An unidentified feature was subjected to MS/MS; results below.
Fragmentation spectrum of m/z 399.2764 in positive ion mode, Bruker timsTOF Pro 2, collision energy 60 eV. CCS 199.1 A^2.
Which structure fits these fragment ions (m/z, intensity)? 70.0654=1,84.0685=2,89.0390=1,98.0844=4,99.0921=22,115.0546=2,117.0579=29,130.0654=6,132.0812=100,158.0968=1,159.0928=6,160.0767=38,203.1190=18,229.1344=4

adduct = [M+H]+
formula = C23H34N4O2
smiles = CN(C(=O)CN1CCN(C(=O)C2CCCc3cccnc32)CC1)C1CCCCC1
